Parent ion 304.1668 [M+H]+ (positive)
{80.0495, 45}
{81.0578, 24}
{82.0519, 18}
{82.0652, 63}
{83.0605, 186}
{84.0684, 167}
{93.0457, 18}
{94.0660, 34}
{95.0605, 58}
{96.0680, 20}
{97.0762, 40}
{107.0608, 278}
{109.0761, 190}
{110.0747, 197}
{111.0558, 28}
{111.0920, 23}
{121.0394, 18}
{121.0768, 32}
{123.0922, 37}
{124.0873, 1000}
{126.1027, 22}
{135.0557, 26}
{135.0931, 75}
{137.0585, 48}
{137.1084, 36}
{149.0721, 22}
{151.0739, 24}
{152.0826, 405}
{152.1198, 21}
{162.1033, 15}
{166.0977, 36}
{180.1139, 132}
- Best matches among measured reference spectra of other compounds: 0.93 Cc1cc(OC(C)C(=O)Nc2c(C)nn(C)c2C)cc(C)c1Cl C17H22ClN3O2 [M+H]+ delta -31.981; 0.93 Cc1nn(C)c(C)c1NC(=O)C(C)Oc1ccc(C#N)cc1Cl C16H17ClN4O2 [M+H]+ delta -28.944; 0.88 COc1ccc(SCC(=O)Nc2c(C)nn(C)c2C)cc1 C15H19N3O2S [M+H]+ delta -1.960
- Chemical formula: C16H21N3O3
- Key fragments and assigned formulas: 180.1139 C9H14N3O+; 152.0826 C7H10N3O+; 137.0585 C8H9O2+; 124.0873 C6H10N3+; 110.0747 C7H10O+; 109.0761 C6H9N2+; 107.0608 C6H7N2+; 95.0605 C5H7N2+
- Rings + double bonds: 8
- Detected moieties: amide; methoxy; benzene ring; pyrazole
- What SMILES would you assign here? COc1ccc(OC(C)C(=O)Nc2c(C)nn(C)c2C)cc1
- MS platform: Bruker timsTOF Pro 2
- Energy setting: 60 eV
- CCS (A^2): 177.3
